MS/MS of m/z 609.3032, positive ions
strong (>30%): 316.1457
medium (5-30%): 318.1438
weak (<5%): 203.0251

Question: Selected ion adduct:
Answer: [2M+Na]+
Question: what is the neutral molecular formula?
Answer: C15H23N3OS
Question: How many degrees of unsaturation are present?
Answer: 6
Question: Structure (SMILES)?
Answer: O=C(NCc1csc(C2CC2)n1)N1CCCCCCC1
Question: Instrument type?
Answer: Bruker timsTOF Pro 2
Question: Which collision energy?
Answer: stepped 20/40/60 eV
Question: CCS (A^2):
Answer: 240.3
